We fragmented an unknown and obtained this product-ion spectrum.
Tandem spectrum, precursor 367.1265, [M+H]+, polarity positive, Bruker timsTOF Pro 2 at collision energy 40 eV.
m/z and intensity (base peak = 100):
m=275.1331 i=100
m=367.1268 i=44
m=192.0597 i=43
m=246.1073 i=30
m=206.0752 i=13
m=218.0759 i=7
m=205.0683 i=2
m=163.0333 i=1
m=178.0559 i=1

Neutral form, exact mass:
366.1184
Annotated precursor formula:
C16H23N4O2S2+
Best-fit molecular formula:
C16H22N4O2S2
IHD?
8
Substructures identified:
aniline nitrogen; sulfonamide; piperidine; thiophene; pyrimidine
Structure, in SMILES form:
CCc1cc2c(N3CCC(N4CCCS4(=O)=O)CC3)ncnc2s1
